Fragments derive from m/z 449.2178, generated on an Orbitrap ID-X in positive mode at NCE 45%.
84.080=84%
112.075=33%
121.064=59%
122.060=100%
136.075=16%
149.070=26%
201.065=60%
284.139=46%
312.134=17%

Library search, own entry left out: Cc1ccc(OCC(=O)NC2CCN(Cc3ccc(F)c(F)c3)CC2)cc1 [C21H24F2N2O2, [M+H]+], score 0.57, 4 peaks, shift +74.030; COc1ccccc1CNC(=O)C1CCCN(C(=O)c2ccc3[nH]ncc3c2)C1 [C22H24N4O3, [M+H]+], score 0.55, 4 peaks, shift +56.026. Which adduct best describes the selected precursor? [M+H]+. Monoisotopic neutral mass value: 448.2111. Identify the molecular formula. C25H28N4O4. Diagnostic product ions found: 84.080 = tetrahydropyridinium (piperidine type). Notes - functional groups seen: amide, methoxy, benzene ring, piperidine. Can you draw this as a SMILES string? COc1ccc(-n2nc(N3CCCC(C(=O)NCc4cccc(OC)c4)C3)ccc2=O)cc1. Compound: 1-[1-(4-METHOXYPHENYL)-6-OXO-1,6-DIHYDROPYRIDAZIN-3-YL]-N-[(3-METHOXYPHENYL)METHYL]PIPERIDINE-3-CARBOXAMIDE.
